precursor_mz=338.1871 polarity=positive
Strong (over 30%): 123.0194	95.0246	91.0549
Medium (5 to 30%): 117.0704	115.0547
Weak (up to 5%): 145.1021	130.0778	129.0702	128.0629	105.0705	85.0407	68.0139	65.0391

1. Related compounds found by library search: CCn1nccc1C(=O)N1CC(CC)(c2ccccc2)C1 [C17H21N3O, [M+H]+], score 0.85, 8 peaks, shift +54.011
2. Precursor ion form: [M+H]+
3. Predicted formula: C20H23N3O2
4. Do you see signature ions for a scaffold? 91.0549 = benzyl/tropylium
5. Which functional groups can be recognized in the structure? amide; benzene ring; pyrrolidine
6. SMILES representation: O=C(c1cnc(OCC2CC2)cn1)N1CCCC1Cc1ccccc1
7. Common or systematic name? 2-(2-benzylpyrrolidine-1-carbonyl)-5-(cyclopropylmethoxy)pyrazine
8. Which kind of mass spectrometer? Bruker timsTOF Pro 2
9. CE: 60 eV
10. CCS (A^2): 183.3
